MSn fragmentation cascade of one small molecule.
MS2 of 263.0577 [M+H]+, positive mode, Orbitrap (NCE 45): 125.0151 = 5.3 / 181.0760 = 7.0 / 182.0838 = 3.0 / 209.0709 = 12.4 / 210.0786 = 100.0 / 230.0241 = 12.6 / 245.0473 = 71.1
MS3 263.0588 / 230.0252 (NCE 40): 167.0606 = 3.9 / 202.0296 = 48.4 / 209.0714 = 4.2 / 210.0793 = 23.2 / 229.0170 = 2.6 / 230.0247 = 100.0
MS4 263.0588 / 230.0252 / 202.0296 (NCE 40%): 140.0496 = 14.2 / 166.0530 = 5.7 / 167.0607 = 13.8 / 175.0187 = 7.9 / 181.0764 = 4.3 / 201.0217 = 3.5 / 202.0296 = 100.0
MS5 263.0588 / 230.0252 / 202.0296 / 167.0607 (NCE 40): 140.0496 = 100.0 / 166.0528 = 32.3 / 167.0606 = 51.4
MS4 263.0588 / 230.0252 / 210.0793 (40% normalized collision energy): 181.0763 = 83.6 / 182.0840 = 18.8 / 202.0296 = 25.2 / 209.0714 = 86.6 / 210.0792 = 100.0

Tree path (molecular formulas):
C13H12ClN2O2+, minus CH5O gives C12H7ClN2O+, minus CO gives C11H7ClN2+, minus Cl gives C11H7N2+
{"formula": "C13H11ClN2O2", "smiles": "Cc1c(Cl)cccc1Nc1ncccc1C(=O)O", "name": "Clonixin"}
